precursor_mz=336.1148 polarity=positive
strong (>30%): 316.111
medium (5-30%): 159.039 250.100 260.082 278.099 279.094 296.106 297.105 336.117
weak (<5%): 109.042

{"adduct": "[M+H]+", "formula": "C16H15F2N3O3", "fragments": "316.111 C16H15FN3O3+, 296.106 C16H14N3O3+, 159.039 C6H5F2N2O+", "groups": "carboxylic acid, amide, benzene ring, pyrazole", "smiles": "Cn1ncc(C(=O)Nc2ccc(C3CC3C(=O)O)cc2)c1C(F)F", "name": "rac-(1R,2R)-2-{4-[5-(difluoromethyl)-1-methyl-1H-pyrazole-4-amido]phenyl}cyclopropane-1-carboxylic acid", "instrument": "Bruker timsTOF Pro 2", "collision_energy": "20 eV", "ccs": "181.6"}
